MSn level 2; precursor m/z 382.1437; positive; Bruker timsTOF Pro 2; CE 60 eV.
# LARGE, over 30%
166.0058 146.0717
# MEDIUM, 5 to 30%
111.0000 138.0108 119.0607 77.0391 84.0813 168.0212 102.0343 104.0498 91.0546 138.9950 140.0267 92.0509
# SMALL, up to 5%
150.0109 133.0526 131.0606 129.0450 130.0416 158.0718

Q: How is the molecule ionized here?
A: [M+H]+
Q: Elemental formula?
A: C20H20ClN5O
Q: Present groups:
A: amide, aniline nitrogen, benzene ring, pyrrolidine, aryl chloride
Q: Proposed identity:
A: 4-chloro-N-[(1-phenyl-1H-1,2,4-triazol-5-yl)methyl]-2-(pyrrolidine-1-carbonyl)aniline
Q: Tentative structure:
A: c1(NCc2ncnn2-c2ccccc2)ccc(Cl)cc1C(=O)N1CCCC1
